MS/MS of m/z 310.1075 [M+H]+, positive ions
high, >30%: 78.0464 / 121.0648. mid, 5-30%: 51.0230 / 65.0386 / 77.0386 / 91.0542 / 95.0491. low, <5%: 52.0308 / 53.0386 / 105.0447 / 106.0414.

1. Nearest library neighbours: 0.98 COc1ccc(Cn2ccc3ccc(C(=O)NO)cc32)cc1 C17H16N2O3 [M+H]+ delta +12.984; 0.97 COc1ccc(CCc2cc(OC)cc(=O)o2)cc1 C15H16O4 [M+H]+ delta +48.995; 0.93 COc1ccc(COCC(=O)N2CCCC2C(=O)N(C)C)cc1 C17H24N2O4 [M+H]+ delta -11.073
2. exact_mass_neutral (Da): 309.1001
3. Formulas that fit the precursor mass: C18H15NO4 (+0.4 ppm), C10H19N3O6S (+2.5 ppm), C13H18F3NO2S (-2.6 ppm), C12H16N5O3P (+3.7 ppm), C13H24ClNOS2 (+4.7 ppm); 23 CHNOPSFCl formulas within 5 ppm
4. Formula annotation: C18H15NO4
5. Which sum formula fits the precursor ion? C18H16NO4+
6. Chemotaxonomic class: Quinolines and derivatives / 1-benzylquinolines
7. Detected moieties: carboxylic acid; methoxy; benzene ring; pyridine
8. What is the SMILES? c1ccc2c(c1)c(=O)c(C(=O)O)cn2Cc1ccc(OC)cc1
9. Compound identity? BQCA
10. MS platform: Orbitrap ID-X, MSn scans merged into one pseudo-MS2
11. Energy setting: stepped or merged NCE 15/20/40/60
